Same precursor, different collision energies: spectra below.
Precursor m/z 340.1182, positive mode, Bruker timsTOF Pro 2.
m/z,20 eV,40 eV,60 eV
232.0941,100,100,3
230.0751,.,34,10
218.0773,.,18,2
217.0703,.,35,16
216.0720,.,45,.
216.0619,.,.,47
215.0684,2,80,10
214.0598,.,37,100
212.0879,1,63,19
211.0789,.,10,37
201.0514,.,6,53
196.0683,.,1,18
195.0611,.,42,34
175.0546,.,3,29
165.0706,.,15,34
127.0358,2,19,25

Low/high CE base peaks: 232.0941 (C14H12F2N+) / 214.0598 (C14H8F2+).
Which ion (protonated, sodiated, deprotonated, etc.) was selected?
[M+H]+
Assign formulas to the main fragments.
232.0941 C14H12F2N+, 230.0751 C14H10F2N+, 216.0720 C14H10F2+, 216.0619 C13H8F2N+, 214.0598 C14H8F2+, 211.0789 C11H15O2S+, 201.0514 C13H7F2+, 196.0683 C14H9F+
Chemical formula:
C17H19F2NO2S
SMILES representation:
CC(C)S(=O)(=O)Cc1cccc(NCc2ccc(F)c(F)c2)c1
